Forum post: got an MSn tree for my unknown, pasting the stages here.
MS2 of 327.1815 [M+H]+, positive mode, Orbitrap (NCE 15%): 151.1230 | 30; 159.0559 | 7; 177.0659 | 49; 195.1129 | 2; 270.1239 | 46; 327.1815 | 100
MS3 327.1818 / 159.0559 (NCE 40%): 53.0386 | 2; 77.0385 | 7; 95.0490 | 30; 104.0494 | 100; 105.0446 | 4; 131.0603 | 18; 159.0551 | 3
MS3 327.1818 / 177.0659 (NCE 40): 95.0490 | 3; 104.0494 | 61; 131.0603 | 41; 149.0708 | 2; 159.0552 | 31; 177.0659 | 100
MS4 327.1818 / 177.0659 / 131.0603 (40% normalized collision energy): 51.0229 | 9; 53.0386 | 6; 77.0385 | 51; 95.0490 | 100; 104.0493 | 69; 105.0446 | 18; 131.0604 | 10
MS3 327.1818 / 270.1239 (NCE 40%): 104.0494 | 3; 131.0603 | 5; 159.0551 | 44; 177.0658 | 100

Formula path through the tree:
C18H23N4O2+, minus C9H16N2O gives C9H7N2O+
C18H23N4O2+, minus C3H7N gives C15H16N3O2+
FORMULA	C18H22N4O2
SMILES	Cc1cc(C(=O)N2CCCC(C(=O)NC3CC3)C2)c2[nH]ncc2c1
